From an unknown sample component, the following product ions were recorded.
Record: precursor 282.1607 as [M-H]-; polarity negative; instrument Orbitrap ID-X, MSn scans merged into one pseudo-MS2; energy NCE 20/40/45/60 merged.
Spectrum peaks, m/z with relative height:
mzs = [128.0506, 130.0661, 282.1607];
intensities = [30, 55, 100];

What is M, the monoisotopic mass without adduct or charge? 283.1685. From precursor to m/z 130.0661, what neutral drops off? C8H12N2O. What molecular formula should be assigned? C17H21N3O. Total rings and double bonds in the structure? 9. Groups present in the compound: amide; tertiary amine; benzene ring; indole; piperidine. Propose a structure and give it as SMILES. O=C(Cc1c[nH]c2ccccc12)NC1CN2CCC1CC2.
